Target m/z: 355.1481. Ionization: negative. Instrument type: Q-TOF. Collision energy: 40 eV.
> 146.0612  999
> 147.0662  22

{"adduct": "[M-H]-", "formula": "C20H24N2O2S", "fragments": "146.0612 C9H8NO-", "smiles": "O=C(NC1CCCc2[nH]c(=O)ccc21)C1(c2cccs2)CCCCC1"}
